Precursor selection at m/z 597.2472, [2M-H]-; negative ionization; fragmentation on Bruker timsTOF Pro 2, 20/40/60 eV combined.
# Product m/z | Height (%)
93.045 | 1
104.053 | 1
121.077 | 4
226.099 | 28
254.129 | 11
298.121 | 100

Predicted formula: C16H17N3O3. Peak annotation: 298.121 C16H16N3O3-, 254.129 C15H16N3O-, 226.099 C13H12N3O-. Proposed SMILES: O=C(O)c1cccc(CNC(=O)c2cnc3n2CCCC3)c1. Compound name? 3-[({5H,6H,7H,8H-imidazo[1,2-a]pyridin-3-yl}formamido)methyl]benzoic acid.
